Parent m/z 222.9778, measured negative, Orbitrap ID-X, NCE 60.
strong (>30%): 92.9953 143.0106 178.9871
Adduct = [M-H]-
Formula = C8H4ClF3O2
Smiles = O=C(O)c1ccc(Cl)cc1C(F)(F)F
